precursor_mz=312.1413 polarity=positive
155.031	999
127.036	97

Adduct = [M+H]+
Neutral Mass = 311.1333
Candidate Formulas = C9H19F2N7OS (+0.1 ppm), C16H19F2NO3 (+2.3 ppm), C10H21N3O8 (+3.7 ppm), C11H20ClF2N5O (+5.1 ppm); 29 CHNOPSFCl formulas within 10 ppm
Formula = C16H19F2NO3
Groups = carboxylic acid; amide; benzene ring; piperidine; aryl fluoride
Smiles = Cc1cc(F)c(C(=O)N2CCCC(CCC(=O)O)C2)cc1F
Instrument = Bruker timsTOF Pro 2
Collision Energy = 40 eV
Ccs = 167.1
